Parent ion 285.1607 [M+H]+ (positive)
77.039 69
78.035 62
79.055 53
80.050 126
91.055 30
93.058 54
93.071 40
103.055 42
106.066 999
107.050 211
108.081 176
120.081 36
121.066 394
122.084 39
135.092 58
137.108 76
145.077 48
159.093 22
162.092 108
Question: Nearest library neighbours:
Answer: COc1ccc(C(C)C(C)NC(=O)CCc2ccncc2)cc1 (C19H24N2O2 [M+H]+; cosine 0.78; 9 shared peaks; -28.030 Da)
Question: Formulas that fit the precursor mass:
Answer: C11H26Cl2N4 (-0.1 ppm), C9H22ClFN6O (+2.3 ppm), C17H20N2O2 (+3.3 ppm), C9H25ClN6S (-5.5 ppm); 22 CHNOPSFCl formulas within 10 ppm
Question: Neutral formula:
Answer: C17H20N2O2
Question: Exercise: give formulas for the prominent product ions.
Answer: 121.066 C8H9O+, 108.081 C7H10N+, 107.050 C7H7O+, 106.066 C7H8N+, 80.050 C5H6N+
Question: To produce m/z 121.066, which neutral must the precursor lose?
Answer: C9H12N2O
Question: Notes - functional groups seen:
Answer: amide, phenol, benzene ring, pyridine
Question: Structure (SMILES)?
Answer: CC(c1cccnc1)N(C)C(=O)CCc1cccc(O)c1
Question: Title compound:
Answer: 3-(3-hydroxyphenyl)-N-methyl-N-[(1S)-1-(pyridin-3-yl)ethyl]propanamide
Question: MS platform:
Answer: Bruker timsTOF Pro 2
Question: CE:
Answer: 40 eV
